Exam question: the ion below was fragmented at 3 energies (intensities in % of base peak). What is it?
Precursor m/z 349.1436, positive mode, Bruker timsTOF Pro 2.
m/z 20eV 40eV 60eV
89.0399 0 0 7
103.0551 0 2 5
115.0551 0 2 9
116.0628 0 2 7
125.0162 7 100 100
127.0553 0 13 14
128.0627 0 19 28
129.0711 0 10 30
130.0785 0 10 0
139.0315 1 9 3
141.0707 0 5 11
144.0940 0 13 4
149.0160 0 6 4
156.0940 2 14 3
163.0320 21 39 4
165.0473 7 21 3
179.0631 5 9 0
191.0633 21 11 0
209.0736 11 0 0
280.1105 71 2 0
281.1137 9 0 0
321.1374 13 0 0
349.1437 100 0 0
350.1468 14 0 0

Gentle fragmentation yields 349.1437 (C17H22ClN4O2+) as the main ion, while stronger fragmentation makes 125.0162 (C7H6Cl+) the main ion.
{"adduct": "[M+H]+", "fragments": "280.1105 C15H19ClNO2+; 209.0736 C12H14ClO+; 191.0633 C12H12Cl+; 165.0473 C10H10Cl+; 163.0320 C10H8Cl+; 156.0940 C12H12+; 144.0940 C11H12+; 141.0707 C11H9+", "formula": "C17H21ClN4O2", "smiles": "O=C(CCn1ccnn1)NCC1(c2cccc(Cl)c2)CCOCC1"}
